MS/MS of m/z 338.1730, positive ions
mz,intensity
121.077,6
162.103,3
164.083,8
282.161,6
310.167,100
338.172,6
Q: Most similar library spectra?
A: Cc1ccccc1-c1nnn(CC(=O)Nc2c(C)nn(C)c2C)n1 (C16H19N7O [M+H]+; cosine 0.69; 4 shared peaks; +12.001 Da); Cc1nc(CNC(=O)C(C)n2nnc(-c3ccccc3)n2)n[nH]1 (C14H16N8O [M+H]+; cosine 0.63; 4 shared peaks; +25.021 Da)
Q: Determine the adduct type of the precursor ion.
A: [M+H]+
Q: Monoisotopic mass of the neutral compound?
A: 337.1651
Q: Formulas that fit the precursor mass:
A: C11H24ClF4N5 (+0.3 ppm), C17H19N7O (+1.8 ppm), C16H29ClFNOS (+4.4 ppm), C11H24ClN7O3 (+8.3 ppm), C15H29Cl2N3O (-9.0 ppm); 39 CHNOPSFCl formulas within 10 ppm
Q: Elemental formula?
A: C17H19N7O
Q: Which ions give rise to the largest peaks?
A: 164.083 C8H10N3O+; 162.103 C9H12N3+; 121.077 C7H9N2+
Q: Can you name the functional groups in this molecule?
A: amide; benzene ring; imidazole
Q: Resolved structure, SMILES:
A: Cc1ccc(-c2nnn(CC(=O)NC3CCc4nccn4C3)n2)cc1
Q: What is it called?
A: N-{5H,6H,7H,8H-imidazo[1,2-a]pyridin-6-yl}-2-[5-(4-methylphenyl)-2H-1,2,3,4-tetrazol-2-yl]acetamide
Q: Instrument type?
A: Bruker timsTOF Pro 2
Q: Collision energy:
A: 20 eV
Q: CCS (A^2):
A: 174.2
